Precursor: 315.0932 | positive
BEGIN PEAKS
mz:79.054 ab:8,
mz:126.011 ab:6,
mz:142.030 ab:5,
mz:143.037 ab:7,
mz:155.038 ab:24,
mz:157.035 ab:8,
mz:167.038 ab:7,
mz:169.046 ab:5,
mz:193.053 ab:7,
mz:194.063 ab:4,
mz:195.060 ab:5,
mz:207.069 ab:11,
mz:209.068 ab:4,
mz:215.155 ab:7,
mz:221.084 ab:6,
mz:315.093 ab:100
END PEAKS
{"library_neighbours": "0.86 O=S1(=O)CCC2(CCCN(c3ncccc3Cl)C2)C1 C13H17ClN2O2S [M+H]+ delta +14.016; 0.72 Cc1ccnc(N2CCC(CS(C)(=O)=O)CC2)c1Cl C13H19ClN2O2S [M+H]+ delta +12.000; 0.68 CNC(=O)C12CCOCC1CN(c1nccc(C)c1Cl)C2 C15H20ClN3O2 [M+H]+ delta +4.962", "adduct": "[M+H]+", "neutral_mass": "314.0856", "formula": "C14H19ClN2O2S", "fragments": "221.084 C12H14ClN2+, 215.155 C14H19N2+, 207.069 C11H12ClN2+, 193.053 C10H10ClN2+, 167.038 C8H8ClN2+, 155.038 C7H8ClN2+, 143.037 C6H8ClN2+, 79.054 C6H7+", "groups": "sulfone, pyridine, piperidine, aryl chloride", "smiles": "O=S1(=O)CCC2(CCCN(c3nccc(C)c3Cl)C2)C1", "instrument": "Bruker timsTOF Pro 2", "collision_energy": "20/40/60 eV combined", "ccs": "163.7"}
